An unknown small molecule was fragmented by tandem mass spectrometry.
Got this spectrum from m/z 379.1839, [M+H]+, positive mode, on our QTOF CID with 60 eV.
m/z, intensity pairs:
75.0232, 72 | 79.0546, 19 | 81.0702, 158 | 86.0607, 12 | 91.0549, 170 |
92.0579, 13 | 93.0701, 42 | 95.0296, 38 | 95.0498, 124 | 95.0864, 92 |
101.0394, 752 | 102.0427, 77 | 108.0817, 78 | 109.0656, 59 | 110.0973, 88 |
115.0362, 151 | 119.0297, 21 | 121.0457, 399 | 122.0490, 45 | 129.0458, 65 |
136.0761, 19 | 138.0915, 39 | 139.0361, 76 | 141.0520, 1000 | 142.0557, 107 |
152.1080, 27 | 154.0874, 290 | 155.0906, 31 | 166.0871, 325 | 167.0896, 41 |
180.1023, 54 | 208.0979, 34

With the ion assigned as [M+H]+, the free molecule has mass 379.1839 - 1.0073 = 378.1766.
formula_candidates=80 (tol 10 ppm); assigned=C20H24F2N2O3; error=+3.0 ppm; rdbe=9
Explained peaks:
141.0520 C8H7F2+, loss of C12H18N2O3
115.0362 C6H5F2+, loss of C14H20N2O3
110.0973 C7H12N+, loss of C13H13F2NO3
95.0864 C7H11+, loss of C13H14F2N2O3
81.0702 C6H9+, loss of C14H16F2N2O3
Match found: C20H24F2N2O3 / CC(c1ccc(F)c(F)c1)N(C)C(=O)CCN1C(=O)C2CCCCC2C1=O
